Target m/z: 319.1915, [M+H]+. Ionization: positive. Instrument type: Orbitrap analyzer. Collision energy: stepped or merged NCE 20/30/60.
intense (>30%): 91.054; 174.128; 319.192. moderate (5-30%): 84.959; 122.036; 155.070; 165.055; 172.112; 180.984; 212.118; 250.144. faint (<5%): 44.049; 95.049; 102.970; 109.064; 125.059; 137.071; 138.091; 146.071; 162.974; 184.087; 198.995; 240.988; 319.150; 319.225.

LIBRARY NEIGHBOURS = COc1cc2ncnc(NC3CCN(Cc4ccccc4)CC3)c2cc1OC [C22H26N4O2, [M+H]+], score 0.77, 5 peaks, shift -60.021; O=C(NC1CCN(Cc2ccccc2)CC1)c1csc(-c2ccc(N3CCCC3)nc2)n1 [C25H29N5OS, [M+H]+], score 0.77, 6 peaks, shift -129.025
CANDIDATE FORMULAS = C10H20F2N10 (+0.6 ppm), C20H22N4 (-0.7 ppm), C17H28F2OS (+4.2 ppm), C17H23FN4O (-4.3 ppm); 10 CHNOPSFCl formulas within 5 ppm
FORMULA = C20H22N4
FRAGMENTS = 212.118 C13H14N3+; 174.128 C12H16N+; 172.112 C12H14N+; 91.054 C7H7+
DIAGNOSTIC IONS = 91.054 = benzyl/tropylium
SMILES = c1ccc(CN2CCC(Nc3ncnc4ccccc34)CC2)cc1
NAME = N-(1-benzylpiperidin-4-yl)quinazolin-4-amine
